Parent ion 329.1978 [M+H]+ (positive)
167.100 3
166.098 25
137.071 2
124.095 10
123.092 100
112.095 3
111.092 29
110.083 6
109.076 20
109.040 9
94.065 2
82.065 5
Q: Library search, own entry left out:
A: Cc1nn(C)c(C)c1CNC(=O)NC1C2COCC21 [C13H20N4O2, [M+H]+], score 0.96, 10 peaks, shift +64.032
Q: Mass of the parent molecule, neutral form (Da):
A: 328.1899
Q: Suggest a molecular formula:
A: C18H24N4O2
Q: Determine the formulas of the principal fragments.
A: 166.098 C8H12N3O+; 123.092 C7H11N2+; 111.092 C6H11N2+; 109.076 C6H9N2+; 109.040 C5H5N2O+
Q: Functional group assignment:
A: urea, benzene ring, morpholine, pyrazole
Q: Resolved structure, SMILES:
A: Cc1nn(C)c(C)c1CNC(=O)N1CCOC(c2ccccc2)C1
Q: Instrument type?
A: Bruker timsTOF Pro 2
Q: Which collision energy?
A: 60 eV
Q: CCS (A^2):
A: 186.1
